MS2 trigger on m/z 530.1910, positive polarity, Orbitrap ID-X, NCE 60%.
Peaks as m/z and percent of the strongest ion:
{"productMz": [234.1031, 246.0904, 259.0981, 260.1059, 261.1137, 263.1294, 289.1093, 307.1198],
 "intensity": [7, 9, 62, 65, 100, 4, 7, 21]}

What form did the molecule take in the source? [M+H]+. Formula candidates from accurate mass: C28H22F3N7O (-0.1 ppm), C24H28ClN7O5 (-0.6 ppm), C22H24FN9O6 (+0.7 ppm), C24H31Cl2F2N5O2 (+2.7 ppm), C29H33ClFNO3S (-3.1 ppm); 209 CHNOPSFCl formulas within 5 ppm. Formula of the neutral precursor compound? C28H22F3N7O. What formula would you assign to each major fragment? 289.1093 C17H13N4O+, 263.1294 C16H15N4+, 261.1137 C16H13N4+, 259.0981 C16H11N4+. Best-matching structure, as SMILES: Cc1cn(-c2cc(NC(=O)c3ccc(C)c(Nc4nccc(-c5cccnc5)n4)c3)cc(C(F)(F)F)c2)cn1. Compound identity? Nilotinib.
